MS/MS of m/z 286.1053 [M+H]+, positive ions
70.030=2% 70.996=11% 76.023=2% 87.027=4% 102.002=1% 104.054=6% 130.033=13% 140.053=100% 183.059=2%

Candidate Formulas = C9H20NO7P (+1.0 ppm), C11H15F4NO3 (-2.7 ppm), C8H16FN3O7 (+2.8 ppm), C12H19N3OS2 (+3.8 ppm), C10H21FNO3PS (+5.8 ppm); 33 CHNOPSFCl formulas within 10 ppm
Formula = C12H19N3OS2
Precursor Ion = C12H20N3OS2+
Fragments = 140.053 C7H10NS+; 130.033 C5H8NOS+; 104.054 C4H10NS+; 87.027 C4H7S+; 70.996 C3H3S+
Smiles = CC(C)c1nc(CNC(=O)N2CCSCC2)cs1
Instrument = Bruker timsTOF Pro 2
Collision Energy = 40 eV
Ccs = 167.2
